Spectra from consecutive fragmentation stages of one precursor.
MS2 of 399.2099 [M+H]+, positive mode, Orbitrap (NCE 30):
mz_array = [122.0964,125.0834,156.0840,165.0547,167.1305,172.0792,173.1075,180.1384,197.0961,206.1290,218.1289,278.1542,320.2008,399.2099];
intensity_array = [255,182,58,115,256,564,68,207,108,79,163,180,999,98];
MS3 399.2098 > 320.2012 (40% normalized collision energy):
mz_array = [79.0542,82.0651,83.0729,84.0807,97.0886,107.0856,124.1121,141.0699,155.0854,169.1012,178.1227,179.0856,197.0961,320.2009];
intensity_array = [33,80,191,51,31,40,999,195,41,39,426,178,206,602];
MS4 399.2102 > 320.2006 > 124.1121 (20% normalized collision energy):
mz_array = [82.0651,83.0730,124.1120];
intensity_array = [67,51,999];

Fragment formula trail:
C23H31N2O2S+ -(CH5NOS)-> C22H26NO+ -(C14H12O)-> C8H14N+
{"formula": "C23H30N2O2S", "smiles": "N(C)=S1(=O)CCCC2(CCCN2C(=O)CCCc2ccc3ccccc3c2)C1"}
